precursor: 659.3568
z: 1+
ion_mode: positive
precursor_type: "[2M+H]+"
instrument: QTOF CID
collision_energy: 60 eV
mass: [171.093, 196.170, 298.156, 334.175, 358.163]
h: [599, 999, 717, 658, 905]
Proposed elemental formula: C18H23N3O3. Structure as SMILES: COC1(C(=O)NCc2cccc(-c3cnn(C)c3)c2)CCOCC1. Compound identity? 4-methoxy-N-{[3-(1-methyl-1H-pyrazol-4-yl)phenyl]methyl}oxane-4-carboxamide.
